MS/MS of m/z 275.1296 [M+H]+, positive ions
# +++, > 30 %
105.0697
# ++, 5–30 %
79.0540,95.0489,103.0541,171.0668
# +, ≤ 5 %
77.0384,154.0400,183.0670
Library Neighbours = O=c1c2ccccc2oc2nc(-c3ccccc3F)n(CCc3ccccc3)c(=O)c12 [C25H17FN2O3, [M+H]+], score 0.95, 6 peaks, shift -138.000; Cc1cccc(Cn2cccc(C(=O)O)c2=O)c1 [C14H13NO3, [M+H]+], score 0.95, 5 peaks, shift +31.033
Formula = C17H14N4
Smiles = N#Cc1ccc2ncnc(NCCc3ccccc3)c2c1
Name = Senexin A
Instrument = Orbitrap ID-X
Collision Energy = NCE 60
